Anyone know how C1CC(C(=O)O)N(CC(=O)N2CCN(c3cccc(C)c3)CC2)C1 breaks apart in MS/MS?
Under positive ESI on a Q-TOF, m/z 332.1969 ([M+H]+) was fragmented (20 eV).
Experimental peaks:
84.0807 / 5 C5H10N+ | 100.0757 / 7 C5H10NO+ | 128.0709 / 100 C6H10NO2+ | 177.1390 / 31 C11H17N2+ | 286.1917 / 61 C17H24N3O+ | 332.1974 / 93 C18H26N3O3+
CCS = 186.5
